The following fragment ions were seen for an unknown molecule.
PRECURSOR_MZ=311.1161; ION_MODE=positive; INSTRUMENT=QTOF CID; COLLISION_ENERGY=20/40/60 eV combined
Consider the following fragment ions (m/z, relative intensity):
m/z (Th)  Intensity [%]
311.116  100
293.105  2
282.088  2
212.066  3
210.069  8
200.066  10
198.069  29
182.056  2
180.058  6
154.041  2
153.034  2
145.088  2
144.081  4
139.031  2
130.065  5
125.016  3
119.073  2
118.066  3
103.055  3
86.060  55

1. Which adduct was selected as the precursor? [M+H]+
2. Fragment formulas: 210.069 C11H13ClNO+; 198.069 C10H13ClNO+; 86.060 C4H8NO+
3. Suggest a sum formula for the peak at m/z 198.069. C10H13ClNO+
4. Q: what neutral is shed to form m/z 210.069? C4H7NO2
5. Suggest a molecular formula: C15H19ClN2O3
6. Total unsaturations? 7
7. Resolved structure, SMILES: O=C(C1CNCCO1)N1CCOC(c2ccccc2Cl)C1
